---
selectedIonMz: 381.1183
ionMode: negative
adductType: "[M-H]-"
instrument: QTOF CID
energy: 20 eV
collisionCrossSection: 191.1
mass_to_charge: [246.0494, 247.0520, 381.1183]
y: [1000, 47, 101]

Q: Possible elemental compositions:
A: C11H25ClF2N4O4S (+0.7 ppm), C17H17F3N4O3 (+0.8 ppm), C13H19N8O4P (-2.9 ppm), C14H24ClF5N2S (-3.4 ppm), C12H23F4N2O5P (-6.5 ppm); 136 CHNOPSFCl formulas within 10 ppm
Q: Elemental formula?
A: C17H17F3N4O3
Q: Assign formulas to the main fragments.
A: 246.0494 C9H7F3N3O2-
Q: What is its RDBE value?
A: 10
Q: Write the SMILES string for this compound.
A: COc1ccccc1N1CC(C(=O)Nc2cnn(CC(F)(F)F)c2)CC1=O
